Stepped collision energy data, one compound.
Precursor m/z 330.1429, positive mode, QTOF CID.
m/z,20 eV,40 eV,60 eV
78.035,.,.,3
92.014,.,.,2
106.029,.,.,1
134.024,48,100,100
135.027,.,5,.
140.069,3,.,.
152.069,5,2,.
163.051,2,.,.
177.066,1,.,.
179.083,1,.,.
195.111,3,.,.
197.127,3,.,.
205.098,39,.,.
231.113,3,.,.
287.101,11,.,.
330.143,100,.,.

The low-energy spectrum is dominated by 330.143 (C15H19F3N3O2+), the high-energy spectrum by 134.024 (C7H4NO2+).
ADDUCT: [M+H]+
FRAGMENTS: 287.101 C13H14F3N2O2+, 205.098 C11H13N2O2+, 134.024 C7H4NO2+
FORMULA: C15H18F3N3O2
SMILES: Cc1oc(C#N)cc1C(=O)N1CCN(CC(F)(F)F)CC(C)C1
NAME: 5-methyl-4-[6-methyl-4-(2,2,2-trifluoroethyl)-1,4-diazepane-1-carbonyl]furan-2-carbonitrile
